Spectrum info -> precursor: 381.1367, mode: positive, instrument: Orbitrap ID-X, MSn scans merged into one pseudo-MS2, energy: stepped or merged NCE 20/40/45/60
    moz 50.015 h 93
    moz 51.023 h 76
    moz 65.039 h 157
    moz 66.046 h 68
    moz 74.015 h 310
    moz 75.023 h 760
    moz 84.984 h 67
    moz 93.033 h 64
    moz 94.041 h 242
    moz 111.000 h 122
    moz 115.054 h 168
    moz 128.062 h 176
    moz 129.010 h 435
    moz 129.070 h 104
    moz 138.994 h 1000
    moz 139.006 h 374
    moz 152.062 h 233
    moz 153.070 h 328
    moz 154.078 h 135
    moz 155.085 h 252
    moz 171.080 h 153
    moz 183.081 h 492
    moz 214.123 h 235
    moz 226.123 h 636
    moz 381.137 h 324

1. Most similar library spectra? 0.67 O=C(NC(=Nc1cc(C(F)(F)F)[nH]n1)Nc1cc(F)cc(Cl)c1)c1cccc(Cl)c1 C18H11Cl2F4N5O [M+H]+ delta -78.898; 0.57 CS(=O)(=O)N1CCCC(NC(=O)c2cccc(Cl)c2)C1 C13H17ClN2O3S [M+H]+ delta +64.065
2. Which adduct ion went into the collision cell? [M+H]+
3. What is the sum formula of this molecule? C22H21ClN2O2
4. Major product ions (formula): 226.123 C15H16NO+, 138.994 C7H4ClO+, 75.023 C6H3+
5. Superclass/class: Benzoyl derivatives
6. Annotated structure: O=C(c1ccc(Cl)cc1)N1CCC(=Cc2ccc(C3=NCCO3)cc2)CC1
